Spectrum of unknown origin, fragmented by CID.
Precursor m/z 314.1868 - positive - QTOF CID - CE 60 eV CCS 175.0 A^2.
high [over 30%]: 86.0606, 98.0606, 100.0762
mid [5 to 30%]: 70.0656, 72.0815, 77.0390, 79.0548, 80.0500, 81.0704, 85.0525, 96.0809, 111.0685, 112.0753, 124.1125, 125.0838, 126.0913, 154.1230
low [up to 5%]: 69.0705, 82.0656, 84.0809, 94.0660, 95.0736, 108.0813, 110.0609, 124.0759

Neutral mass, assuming [M+H]+: 314.1868 - 1.0073 = 313.1795 Da.
10 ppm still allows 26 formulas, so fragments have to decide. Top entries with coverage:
C18H23N3O2 +1.6 ppm, 100%
C15H24FN3O3 -2.1 ppm, 100%
C16H28NO3P -3.7 ppm, 100%
C17H28ClNO2 -4.3 ppm, 100%
Result: C18H23N3O2 (+1.6 ppm, RDBE 9). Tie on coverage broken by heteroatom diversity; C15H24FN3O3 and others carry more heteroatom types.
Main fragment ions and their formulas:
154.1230 C9H16NO+, loss of C9H8N2O
126.0913 C7H12NO+, loss of C11H12N2O
124.1125 C8H14N+, loss of C10H10N2O2
100.0762 C5H10NO+, loss of C13H14N2O; methylene-morpholinium
98.0606 C5H8NO+, loss of C13H16N2O
86.0606 C4H8NO+, loss of C14H16N2O
81.0704 C6H9+, loss of C12H15N3O2
79.0548 C6H7+, loss of C12H17N3O2
70.0656 C4H8N+, loss of C14H16N2O2
Bond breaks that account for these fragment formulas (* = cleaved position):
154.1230 *CN1CCOCC1CC1CC1
126.0913 *CCN1CCOCC1C*
86.0606 *C1COCCN1*
81.0704 *CC(*)CC1CC1
Result: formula C18H23N3O2, SMILES C1OCCN(CCc2nc(-c3ccccc3)no2)C1CC1CC1
